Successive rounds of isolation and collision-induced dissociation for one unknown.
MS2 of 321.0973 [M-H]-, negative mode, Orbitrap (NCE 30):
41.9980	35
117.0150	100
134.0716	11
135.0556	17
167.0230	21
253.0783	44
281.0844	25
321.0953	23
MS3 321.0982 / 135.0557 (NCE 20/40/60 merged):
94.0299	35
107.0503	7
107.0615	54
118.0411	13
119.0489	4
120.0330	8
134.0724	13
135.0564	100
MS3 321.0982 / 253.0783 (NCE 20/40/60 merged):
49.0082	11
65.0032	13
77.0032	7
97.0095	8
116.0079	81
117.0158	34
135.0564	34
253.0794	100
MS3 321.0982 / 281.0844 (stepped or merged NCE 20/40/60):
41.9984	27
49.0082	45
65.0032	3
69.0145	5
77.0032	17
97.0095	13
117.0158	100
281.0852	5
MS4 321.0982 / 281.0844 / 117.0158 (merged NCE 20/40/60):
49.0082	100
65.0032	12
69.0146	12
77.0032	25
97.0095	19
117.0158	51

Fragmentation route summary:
C12H13F4N4O2-, minus C5H6F4N2O gives C7H7N2O-
C12H13F4N4O2-, minus F2H2 gives C12H11F2N4O2-
Formula: C12H14F4N4O2
Name: 3,5-bis(difluoromethyl)-1-[(3,5-dimethyl-1H-pyrazol-1-yl)acetyl]-4,5-dihydro-1H-pyrazol-5-ol
Smiles: Cc1cc(C)n(CC(=O)N2N=C(C(F)F)CC2(O)C(F)F)n1
